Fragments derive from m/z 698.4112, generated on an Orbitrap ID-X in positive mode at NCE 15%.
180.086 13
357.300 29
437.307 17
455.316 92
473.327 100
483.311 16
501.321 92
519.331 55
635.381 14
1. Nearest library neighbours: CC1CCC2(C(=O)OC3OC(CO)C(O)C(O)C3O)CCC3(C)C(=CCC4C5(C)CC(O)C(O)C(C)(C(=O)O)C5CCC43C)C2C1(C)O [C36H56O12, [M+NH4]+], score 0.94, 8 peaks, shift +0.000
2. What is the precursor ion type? [M+NH4]+
3. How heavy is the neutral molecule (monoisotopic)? 680.3772
4. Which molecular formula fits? C36H56O12
5. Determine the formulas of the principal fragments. 519.331 C30H47O7+; 501.321 C30H45O6+; 483.311 C30H43O5+; 473.327 C29H45O5+; 455.316 C29H43O4+
6. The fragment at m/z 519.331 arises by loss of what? C6H13NO5
7. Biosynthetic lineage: Terpenoids; Triterpenoids; Oleanane triterpenoids
8. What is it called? Bartogenic acid 28-O-b-D-glucopyranosyl
9. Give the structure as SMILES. CC1(C)CCC2(C(=O)OC3OC(CO)C(O)C(O)C3O)CCC3(C)C(=CCC4C5(C)CC(O)C(O)C(C)(C(=O)O)C5CCC43C)C2C1O
